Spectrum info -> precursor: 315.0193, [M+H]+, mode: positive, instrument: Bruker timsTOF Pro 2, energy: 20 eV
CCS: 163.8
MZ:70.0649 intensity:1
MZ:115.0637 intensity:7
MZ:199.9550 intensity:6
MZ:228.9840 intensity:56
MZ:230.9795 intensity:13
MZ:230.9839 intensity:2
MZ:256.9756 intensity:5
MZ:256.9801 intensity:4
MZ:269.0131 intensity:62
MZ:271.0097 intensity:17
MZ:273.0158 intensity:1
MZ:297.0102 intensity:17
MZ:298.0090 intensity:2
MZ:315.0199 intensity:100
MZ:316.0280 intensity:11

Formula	C12H11ClN2O4S
Fragments	297.0102 C12H10ClN2O3S+; 269.0131 C11H10ClN2O2S+; 228.9840 C8H6ClN2O2S+; 199.9550 C7H3ClNO2S+; 115.0637 C5H9NO2+
Neutral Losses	H2O (water) to 297.0102, CH2O2 (formic acid (or H2O + CO)) to 269.0131
Smiles	C=CCN(CC(=O)O)S(=O)(=O)c1ccc(Cl)cc1C#N
Name	2-[N-(prop-2-en-1-yl)-4-chloro-2-cyanobenzenesulfonamido]acetic acid
